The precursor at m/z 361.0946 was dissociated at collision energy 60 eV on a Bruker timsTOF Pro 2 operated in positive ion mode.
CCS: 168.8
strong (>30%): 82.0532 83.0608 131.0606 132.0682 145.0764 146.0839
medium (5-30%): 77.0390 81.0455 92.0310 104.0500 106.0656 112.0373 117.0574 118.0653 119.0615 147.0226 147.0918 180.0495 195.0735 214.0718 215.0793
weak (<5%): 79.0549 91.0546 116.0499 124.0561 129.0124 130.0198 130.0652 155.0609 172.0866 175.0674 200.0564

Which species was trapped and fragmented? [M+H]+
What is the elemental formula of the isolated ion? C14H16F3N4O2S+
Determine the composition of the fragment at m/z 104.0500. C7H6N+
How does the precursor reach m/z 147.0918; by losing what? C5H5F3N2O2S
Notable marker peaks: 77.0390 = phenyl
Empirical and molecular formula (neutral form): C14H15F3N4O2S
Structural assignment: Cn1cc(S(=O)(=O)N2CCN(CC(F)(F)F)c3ccccc32)cn1
